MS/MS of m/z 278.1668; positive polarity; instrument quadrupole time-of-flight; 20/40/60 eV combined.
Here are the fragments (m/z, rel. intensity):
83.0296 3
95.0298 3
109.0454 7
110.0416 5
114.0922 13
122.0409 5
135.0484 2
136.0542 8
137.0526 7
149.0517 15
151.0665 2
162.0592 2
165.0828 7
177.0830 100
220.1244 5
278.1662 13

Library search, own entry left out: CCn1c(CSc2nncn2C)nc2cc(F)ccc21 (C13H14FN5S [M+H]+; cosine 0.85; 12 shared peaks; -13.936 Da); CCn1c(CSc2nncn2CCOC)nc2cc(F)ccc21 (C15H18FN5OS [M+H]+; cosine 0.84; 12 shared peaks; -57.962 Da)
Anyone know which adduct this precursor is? [M+H]+
Formula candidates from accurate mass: C15H20FN3O (+1.7 ppm), C13H25FNO2P (-4.2 ppm), C18H19N3 (+5.9 ppm), C10H23N5O2S (+8.2 ppm); 10 CHNOPSFCl formulas within 10 ppm
Which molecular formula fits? C15H20FN3O
Write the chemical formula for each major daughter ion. 177.0830 C10H10FN2+; 165.0828 C9H10FN2+; 149.0517 C8H6FN2+; 137.0526 C7H6FN2+; 114.0922 C6H12NO+
What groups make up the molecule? alcohol; tertiary amine; benzene ring; imidazole; aryl fluoride
Annotated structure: CCn1c(CN(CCO)C2CC2)nc2cc(F)ccc21
